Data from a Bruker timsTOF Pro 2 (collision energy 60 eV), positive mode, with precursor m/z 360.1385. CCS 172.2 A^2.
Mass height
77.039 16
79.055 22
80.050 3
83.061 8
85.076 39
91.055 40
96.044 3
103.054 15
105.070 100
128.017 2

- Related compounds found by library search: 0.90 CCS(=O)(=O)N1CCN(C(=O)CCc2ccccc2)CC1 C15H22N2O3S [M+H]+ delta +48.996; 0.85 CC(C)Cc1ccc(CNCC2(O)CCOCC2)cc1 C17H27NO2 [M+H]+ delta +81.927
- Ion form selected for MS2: [M+H]+
- Formulas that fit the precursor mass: C18H21N3O3S (+2.4 ppm), C13H28Cl2N3O2P (+4.5 ppm), C12H26NO9P (-9.2 ppm), C14H17N9OS (+9.9 ppm); 79 CHNOPSFCl formulas within 10 ppm
- Neutral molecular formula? C18H21N3O3S
- Contained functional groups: amide; sulfonamide; benzene ring; pyridine; piperazine
- Output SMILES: O=C(CCc1ccccc1)N1CCN(S(=O)(=O)c2cccnc2)CC1
